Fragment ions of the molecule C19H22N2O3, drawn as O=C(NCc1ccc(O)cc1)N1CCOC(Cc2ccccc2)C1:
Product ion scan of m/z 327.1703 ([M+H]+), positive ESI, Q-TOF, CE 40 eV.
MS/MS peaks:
strong (>30%): 91.0545 107.0496 117.0703
medium (5-30%): 74.0608 77.0394 115.0547 178.1230 186.0918
weak (<5%): 131.0496 204.1022
